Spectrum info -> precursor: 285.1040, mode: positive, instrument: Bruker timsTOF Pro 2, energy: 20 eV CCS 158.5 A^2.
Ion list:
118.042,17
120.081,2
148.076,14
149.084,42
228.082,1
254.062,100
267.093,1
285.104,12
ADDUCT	[M+H]+
FORMULA	C16H13FN2O2
SMILES	CNC(=O)c1ccc(COc2cccc(F)c2C#N)cc1
